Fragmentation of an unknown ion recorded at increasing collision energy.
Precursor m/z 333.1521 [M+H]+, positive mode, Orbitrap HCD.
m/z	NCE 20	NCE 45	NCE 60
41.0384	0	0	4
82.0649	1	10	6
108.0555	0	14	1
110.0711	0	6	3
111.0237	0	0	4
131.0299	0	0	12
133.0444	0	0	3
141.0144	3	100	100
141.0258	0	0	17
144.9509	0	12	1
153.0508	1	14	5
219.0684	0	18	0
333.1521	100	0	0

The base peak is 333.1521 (C17H19F2N4O+) when the collision energy is low and 141.0144 (C7H3F2O+) when it is high.
Q: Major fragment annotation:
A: 141.0144 C7H3F2O+; 108.0555 C5H6N3+; 82.0649 C5H8N+
Q: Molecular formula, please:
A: C17H18F2N4O
Q: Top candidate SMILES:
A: O=C(c1cc(F)cc(F)c1)N1CCC(c2nncn2C2CC2)CC1
